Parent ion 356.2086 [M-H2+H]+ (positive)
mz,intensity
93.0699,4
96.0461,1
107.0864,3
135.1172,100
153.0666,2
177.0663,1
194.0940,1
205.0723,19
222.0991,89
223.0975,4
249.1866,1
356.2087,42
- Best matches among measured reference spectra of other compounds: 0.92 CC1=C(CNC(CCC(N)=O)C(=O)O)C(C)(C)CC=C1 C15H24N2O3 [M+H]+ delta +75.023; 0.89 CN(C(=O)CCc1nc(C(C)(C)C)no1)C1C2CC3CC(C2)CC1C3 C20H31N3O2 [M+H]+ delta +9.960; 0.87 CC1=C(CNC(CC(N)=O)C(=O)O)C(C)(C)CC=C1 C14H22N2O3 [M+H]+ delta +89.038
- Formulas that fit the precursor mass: C11H29ClFN9O (+0.6 ppm), C19H27N5O2 (+1.4 ppm), C16H31ClF3N3 (+3.1 ppm), C17H32N3O3P (-3.2 ppm), C14H33FN3O4P (-6.4 ppm); 30 CHNOPSFCl formulas within 10 ppm
- Formula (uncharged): C19H27N5O2
- Fragment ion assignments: 222.0991 C9H12N5O2+, 205.0723 C9H9N4O2+, 135.1172 C10H15+, 93.0699 C7H9+
- Number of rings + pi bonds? 9
- Any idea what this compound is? N-(decahydronaphthalen-2-yl)-5-methyl-1-[(3-methyl-1,2-oxazol-5-yl)methyl]-1H-1,2,3-triazole-4-carboxamide
- In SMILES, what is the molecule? Cc1c(C(=O)NC2CCC3CCCCC3C2)nnn1Cc1cc(C)no1
- Which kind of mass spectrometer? Bruker timsTOF Pro 2
- Energy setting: 20 eV
- CCS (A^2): 191.6
